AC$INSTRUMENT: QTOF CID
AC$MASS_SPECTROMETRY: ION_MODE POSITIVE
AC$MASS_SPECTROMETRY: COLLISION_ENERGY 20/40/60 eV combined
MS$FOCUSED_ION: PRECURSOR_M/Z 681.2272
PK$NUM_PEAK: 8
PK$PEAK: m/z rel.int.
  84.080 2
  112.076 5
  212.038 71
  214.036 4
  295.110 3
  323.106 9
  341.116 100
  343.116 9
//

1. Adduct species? [2M+H]+
2. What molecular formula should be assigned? C15H20N2O5S
3. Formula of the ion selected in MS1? C30H41N4O10S2+
4. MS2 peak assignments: 341.116 C15H21N2O5S+, 323.106 C15H19N2O4S+, 295.110 C14H19N2O3S+, 212.038 C9H10NO3S+, 112.076 C6H10NO+
5. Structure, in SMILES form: Cc1ccc(C(=O)N2CCCC(C(=O)O)C2)cc1NS(C)(=O)=O
